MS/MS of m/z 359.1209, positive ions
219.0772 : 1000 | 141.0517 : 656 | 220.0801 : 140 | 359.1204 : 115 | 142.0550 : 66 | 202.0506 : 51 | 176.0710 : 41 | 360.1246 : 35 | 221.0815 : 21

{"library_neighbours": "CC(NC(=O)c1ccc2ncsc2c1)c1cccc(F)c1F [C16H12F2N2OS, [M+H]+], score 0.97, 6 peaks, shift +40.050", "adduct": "[M+H]+", "formula": "C19H16F2N2O3", "fragments": "219.0772 C11H11N2O3+, 202.0506 C11H8NO3+, 176.0710 C10H10NO2+, 141.0517 C8H7F2+", "rdbe": "12", "smiles": "CC(NC(=O)c1ccc(N2C(=O)CCC2=O)cc1)c1ccc(F)cc1F", "instrument": "Bruker timsTOF Pro 2", "collision_energy": "20 eV", "ccs": "189.9"}
